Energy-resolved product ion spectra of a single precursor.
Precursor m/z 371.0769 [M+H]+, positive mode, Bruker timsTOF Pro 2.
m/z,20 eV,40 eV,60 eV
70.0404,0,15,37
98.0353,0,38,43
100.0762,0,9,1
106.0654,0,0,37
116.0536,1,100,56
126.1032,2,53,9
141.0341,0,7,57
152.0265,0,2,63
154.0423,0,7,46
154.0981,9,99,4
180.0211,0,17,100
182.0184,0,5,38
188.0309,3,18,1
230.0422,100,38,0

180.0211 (C9H7ClNO+) becomes the base peak at high energy, while 230.0422 (C8H12N3OS2+) holds that role at low energy.
Question: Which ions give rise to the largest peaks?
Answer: 230.0422 C8H12N3OS2+, 188.0309 C6H10N3S2+, 180.0211 C9H7ClNO+, 154.0423 C8H9ClN+, 152.0265 C8H7ClN+, 106.0654 C7H8N+
Question: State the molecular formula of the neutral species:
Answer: C15H19ClN4OS2
Question: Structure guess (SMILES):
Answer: Cc1ccc(NC(=O)CSc2nnc(NCC(C)C)s2)c(Cl)c1
Question: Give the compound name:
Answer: N-(2-chloro-4-methylphenyl)-2-({5-[(2-methylpropyl)amino]-1,3,4-thiadiazol-2-yl}sulfanyl)acetamide
